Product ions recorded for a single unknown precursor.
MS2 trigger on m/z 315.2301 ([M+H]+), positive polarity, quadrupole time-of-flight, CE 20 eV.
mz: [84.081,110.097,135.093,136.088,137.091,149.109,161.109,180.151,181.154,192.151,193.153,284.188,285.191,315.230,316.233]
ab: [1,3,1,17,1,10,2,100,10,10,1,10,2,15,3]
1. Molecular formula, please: C17H26N6
2. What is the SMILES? Cc1cnc(C)c(NCC2CCCN(C)C2c2ccnn2C)n1
